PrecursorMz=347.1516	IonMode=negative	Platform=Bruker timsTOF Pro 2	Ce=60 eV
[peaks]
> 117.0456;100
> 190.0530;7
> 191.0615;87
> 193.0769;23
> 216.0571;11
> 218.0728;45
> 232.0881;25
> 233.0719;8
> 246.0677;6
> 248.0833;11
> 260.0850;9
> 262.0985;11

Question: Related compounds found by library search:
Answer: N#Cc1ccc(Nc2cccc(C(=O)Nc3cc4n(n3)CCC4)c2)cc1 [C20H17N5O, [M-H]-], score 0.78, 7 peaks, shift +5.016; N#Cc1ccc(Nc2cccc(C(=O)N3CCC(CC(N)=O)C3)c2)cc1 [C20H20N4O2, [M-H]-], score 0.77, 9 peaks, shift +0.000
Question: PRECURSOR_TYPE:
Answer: [M-H]-
Question: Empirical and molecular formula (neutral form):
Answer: C20H20N4O2
Question: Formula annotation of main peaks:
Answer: 218.0728 C14H8N3-; 191.0615 C13H7N2-; 117.0456 C7H5N2-
Question: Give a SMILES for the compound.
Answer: CC1CC(=O)NCCN1C(=O)c1cccc(Nc2ccc(C#N)cc2)c1
